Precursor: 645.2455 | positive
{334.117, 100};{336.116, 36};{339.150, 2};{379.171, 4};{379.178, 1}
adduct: [2M+Na]+
formula: C16H22ClNO3
fragments: 334.117 C16H22ClNNaO3+
rdbe: 6
instrument: Bruker timsTOF Pro 2
collision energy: stepped 20/40/60 eV
ccs: 256.6
